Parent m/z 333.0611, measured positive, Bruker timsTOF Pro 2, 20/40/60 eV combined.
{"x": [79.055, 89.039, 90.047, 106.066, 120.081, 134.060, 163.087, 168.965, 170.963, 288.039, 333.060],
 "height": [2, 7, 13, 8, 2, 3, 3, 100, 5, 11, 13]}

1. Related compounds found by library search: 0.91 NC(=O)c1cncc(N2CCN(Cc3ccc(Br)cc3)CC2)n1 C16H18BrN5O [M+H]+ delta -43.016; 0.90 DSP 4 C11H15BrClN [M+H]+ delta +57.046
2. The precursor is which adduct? [M+H]+
3. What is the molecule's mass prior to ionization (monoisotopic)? 332.0524
4. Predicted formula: C16H17BrN2O
5. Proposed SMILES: CN(Cc1ccc(Br)cc1)C(C(N)=O)c1ccccc1
6. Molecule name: 2-{[(4-bromophenyl)methyl](methyl)amino}-2-phenylacetamide
